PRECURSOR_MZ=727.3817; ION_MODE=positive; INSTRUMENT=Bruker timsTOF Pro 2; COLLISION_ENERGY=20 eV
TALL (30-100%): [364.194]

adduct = [2M+H]+
formula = C18H23F2N5O
fragments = 364.194 C18H24F2N5O+
